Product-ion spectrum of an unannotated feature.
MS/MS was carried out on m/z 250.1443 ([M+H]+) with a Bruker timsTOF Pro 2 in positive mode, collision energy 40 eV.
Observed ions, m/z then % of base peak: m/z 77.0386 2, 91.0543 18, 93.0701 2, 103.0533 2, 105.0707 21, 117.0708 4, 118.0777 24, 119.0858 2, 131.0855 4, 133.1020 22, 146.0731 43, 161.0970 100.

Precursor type [M+H]+; M(neutral) = 250.1443 - 1.0073 = 249.1370 Da.
Candidates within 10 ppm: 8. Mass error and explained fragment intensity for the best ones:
C14H19NO3 +2.1 ppm, 100%
C12H16FN5 -7.8 ppm, 100%
C7H16FN7O2 +8.3 ppm, 92%
Candidates C14H19NO3 and C12H16FN5 explain the spectrum equally; C14H19NO3 is correct (+2.1 ppm, RDBE 6).
Product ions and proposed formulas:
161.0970 C11H13O+, loss of C3H7NO2
146.0731 C10H10O+, loss of C4H10NO2
133.1020 C10H13+, loss of C4H7NO3
131.0855 C10H11+, loss of C4H9NO3
118.0777 C9H10+, loss of C5H10NO3
117.0708 C9H9+, loss of C5H11NO3
On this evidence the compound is 2-[(4-tert-butylphenyl)formamido]propanoic acid (C14H19NO3), SMILES CC(NC(=O)c1ccc(C(C)(C)C)cc1)C(=O)O.
